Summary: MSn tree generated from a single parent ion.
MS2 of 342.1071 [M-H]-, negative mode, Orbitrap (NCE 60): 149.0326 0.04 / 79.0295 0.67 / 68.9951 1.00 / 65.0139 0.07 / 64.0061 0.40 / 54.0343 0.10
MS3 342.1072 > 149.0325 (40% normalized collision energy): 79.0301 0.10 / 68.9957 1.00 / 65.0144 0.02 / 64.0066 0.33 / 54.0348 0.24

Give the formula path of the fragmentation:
C15H15F3N3O3- -(C10H11NO3)-> C5H4F3N2-
Formula: C15H16F3N3O3
Smiles: COc1ccc(CNC(=O)c2cc(C(F)(F)F)nn2C)c(OC)c1
Name: N-[(2,4-dimethoxyphenyl)methyl]-1-methyl-3-(trifluoromethyl)-1H-pyrazole-5-carboxamide
